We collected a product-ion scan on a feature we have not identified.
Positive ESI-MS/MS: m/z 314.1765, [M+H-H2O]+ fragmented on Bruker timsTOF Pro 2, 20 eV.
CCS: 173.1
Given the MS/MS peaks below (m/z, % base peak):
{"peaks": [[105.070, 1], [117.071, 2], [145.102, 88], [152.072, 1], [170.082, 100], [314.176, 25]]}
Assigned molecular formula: C19H25NO4. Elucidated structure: CC1(C)CN(C(=O)C2(CC(=O)O)CCOCC2)C1c1ccccc1.
